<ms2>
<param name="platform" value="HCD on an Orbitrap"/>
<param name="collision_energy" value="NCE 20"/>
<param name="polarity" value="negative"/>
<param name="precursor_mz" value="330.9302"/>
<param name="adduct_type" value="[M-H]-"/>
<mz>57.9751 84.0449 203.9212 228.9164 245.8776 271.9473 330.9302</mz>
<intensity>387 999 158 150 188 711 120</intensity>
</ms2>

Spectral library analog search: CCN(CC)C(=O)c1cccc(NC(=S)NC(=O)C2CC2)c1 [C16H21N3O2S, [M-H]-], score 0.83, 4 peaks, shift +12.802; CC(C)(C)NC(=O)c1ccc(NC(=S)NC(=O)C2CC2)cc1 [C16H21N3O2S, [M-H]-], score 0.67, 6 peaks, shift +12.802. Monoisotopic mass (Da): 331.9386. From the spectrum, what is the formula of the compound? C11H10BrClN2OS. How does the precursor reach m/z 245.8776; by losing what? C4H7NO. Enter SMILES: c1c(NC(=S)NC(=O)C2CC2)ccc(Br)c1Cl. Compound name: N-[(4-bromo-3-chlorophenyl)carbamothioyl]cyclopropanecarboxamide.
